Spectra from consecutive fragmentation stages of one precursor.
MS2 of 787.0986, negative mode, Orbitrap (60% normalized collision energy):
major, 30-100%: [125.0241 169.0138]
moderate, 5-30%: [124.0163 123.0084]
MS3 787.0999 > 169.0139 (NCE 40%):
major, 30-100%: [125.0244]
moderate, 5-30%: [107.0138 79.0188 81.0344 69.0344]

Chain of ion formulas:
C34H27O22- -(C27H22O17)-> C7H5O5-
adduct	[M-H]-
formula	C34H28O22
smiles	c1c(C(=O)OC2C(COC(=O)c3cc(O)c(O)c(O)c3)OC(OC(=O)c3cc(O)c(O)c(O)c3)C(OC(=O)c3cc(O)c(O)c(O)c3)C2O)cc(O)c(O)c1O
name	1,2,4,6-tetragalloylglucose
